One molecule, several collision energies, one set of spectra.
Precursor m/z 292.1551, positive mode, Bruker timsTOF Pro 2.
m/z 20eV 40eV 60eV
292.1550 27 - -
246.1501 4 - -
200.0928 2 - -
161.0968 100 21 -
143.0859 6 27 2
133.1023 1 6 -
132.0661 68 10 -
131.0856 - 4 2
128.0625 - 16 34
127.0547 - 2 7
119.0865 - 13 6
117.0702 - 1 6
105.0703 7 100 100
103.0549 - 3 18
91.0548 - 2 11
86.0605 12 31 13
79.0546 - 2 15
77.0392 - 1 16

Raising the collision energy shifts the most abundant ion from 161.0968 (C11H13O+) to 105.0703 (C8H9+).
adduct	[M+H]+
formula	C16H21NO4
name	4-[4-(4-methylphenyl)butanoyl]morpholine-2-carboxylic acid
smiles	Cc1ccc(CCCC(=O)N2CCOC(C(=O)O)C2)cc1
